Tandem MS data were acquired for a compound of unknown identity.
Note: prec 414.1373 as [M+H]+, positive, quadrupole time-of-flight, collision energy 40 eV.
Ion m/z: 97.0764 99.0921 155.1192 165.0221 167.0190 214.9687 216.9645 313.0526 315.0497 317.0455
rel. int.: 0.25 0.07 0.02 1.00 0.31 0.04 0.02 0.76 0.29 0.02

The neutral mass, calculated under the [M+H]+ assumption, is 414.1373 - 1.0073 = 413.1300 Da.
formula_candidates=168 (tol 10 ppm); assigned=C17H24ClN5O3S; error=+2.9 ppm; rdbe=8
Here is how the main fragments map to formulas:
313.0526 C12H14ClN4O2S+, loss of C5H11NO
214.9687 C7H4ClN2O2S+, loss of C10H21N3O
99.0921 C5H11N2+, loss of C12H14ClN3O3S
97.0764 C5H9N2+, loss of C12H16ClN3O3S
Correct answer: CCN(CC)C(=O)CN1CCN(S(=O)(=O)c2c[nH]c3nccc(Cl)c23)CC1 with formula C17H24ClN5O3S
